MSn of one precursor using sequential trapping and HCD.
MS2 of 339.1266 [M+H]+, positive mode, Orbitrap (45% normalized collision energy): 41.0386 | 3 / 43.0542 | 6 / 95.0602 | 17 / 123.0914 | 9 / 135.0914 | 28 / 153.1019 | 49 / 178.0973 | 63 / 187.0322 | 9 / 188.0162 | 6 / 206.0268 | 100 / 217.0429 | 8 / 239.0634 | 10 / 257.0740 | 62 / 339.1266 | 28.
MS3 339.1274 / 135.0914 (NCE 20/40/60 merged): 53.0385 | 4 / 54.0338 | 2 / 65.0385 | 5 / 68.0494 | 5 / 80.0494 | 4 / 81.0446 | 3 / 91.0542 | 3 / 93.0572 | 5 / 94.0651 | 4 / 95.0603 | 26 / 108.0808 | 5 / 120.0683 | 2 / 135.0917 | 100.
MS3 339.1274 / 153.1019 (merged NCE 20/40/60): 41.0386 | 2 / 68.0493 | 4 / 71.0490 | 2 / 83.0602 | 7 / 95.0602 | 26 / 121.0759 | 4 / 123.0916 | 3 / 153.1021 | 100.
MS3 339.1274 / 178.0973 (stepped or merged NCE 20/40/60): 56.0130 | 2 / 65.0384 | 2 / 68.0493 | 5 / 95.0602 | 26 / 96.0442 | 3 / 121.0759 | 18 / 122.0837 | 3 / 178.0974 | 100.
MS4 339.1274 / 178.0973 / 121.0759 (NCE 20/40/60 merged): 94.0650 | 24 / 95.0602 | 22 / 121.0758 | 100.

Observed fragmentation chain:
C18H19N4OS+, minus C10H8N2OS gives C8H11N2+
C18H19N4OS+, minus C9H7NS gives C9H12N3O+, minus C2H3NO gives C7H9N2+
FORMULA: C18H18N4OS
SMILES: Cc1cnn(CC2CN(C(=O)c3csc(-c4ccccc4)n3)C2)c1
